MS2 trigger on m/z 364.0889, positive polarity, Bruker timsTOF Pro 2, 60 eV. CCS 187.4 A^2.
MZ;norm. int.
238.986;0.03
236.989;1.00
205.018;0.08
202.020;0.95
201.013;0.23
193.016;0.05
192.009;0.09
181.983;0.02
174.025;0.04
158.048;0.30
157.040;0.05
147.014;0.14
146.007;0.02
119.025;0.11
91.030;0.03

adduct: [M+H]+
formula: C17H18ClN3O2S
fragments: 236.989 C10H6ClN2OS+; 174.025 C9H6N2S+; 119.025 C6H3N2O+
smiles: OC1CCC2CCN(C(=O)Nc3ccc(-c4ccc(Cl)s4)nc3)C12
